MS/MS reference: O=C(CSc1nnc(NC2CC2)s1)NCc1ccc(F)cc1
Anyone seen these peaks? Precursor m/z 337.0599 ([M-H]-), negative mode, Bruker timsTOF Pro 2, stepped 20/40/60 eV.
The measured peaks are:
- Abundant [> 30 %]: 143.982 [C4H4N2S2-]	170.994	337.060 [C14H14FN4OS2-]
- Less abundant [5–30 %]: 81.045	89.948	197.031	198.040 [C9H9FNOS-]
- Low abundance [≤ 5 %]: 113.018	179.061	238.046	263.077
CCS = 177.1
